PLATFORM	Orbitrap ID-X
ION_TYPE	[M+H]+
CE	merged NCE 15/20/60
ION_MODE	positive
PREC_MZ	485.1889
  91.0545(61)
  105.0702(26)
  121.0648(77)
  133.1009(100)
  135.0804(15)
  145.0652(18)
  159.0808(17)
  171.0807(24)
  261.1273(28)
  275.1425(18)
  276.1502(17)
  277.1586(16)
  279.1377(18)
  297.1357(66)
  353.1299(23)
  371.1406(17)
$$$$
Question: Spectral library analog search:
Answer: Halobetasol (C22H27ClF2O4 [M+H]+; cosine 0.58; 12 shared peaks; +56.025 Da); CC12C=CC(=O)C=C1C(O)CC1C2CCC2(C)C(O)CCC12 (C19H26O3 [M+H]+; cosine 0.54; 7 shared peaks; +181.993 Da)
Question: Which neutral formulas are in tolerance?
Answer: C23H27F3N2O6 (-1.0 ppm), C19H24ClF3N10 (-2.0 ppm), C25H31ClF2O5 (-2.4 ppm); 166 CHNOPSFCl formulas within 5 ppm
Question: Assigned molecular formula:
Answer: C25H31ClF2O5
Question: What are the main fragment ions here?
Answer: 371.1406 C22H24ClO3+, 133.1009 C10H13+, 121.0648 C8H9O+, 105.0702 C8H9+, 91.0545 C7H7+
Question: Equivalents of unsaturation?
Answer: 9
Question: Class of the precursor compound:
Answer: Pregnane steroids
Question: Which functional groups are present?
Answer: ester, ketone, alcohol, steroid-type tetracycle
Question: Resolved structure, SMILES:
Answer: CCC(=O)OC1(C(=O)CCl)C(C)CC2C3CC(F)C4=CC(=O)C=CC4(C)C3(F)C(O)CC21C
Question: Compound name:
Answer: Halobetasol propionate
